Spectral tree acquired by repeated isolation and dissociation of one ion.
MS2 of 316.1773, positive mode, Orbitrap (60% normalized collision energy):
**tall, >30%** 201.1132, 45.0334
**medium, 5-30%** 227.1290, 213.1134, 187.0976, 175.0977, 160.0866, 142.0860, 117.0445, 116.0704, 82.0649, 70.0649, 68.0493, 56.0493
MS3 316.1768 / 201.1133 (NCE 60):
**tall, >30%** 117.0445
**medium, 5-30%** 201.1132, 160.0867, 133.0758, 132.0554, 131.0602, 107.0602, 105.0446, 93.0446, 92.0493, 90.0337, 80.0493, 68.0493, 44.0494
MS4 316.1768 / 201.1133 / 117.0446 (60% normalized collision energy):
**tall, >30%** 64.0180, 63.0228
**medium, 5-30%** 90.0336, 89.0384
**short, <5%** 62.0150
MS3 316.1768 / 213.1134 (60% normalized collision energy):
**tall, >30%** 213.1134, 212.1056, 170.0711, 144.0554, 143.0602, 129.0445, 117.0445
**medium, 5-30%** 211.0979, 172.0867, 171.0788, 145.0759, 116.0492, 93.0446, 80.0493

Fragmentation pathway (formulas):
C16H22N5O2+, minus C5H9NO2 gives C11H13N4+, minus C4H8N2 gives C7H5N2+
C16H22N5O2+, minus C4H9NO2 gives C12H13N4+
1. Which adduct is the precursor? [M+H]+
2. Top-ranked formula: C16H21N5O2
3. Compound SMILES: COCC(=O)N1CCN(c2cc(-n3cccc3)nc(C)n2)CC1
